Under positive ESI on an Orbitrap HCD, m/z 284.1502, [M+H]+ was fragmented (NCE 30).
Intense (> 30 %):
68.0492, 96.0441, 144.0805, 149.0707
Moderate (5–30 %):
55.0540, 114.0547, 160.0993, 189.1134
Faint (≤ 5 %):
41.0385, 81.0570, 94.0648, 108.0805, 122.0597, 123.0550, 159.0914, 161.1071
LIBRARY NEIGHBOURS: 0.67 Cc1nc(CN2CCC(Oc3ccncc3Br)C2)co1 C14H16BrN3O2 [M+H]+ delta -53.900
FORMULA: C15H17N5O
SMILES: c1c(CN(C)c2ccccc2)nnn1Cc1coc(C)n1
